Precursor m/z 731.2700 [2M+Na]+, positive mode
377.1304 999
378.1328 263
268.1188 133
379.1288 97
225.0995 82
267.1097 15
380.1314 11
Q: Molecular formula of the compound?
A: C20H22N2O2S
Q: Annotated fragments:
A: 225.0995 C12H14N2NaO+
Q: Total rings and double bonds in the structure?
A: 11
Q: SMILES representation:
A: CC(=O)N1CCN(C(=O)C(Sc2ccccc2)c2ccccc2)CC1
Q: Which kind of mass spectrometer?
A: Bruker timsTOF Pro 2
Q: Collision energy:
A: stepped 20/40/60 eV
Q: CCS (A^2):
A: 269.7
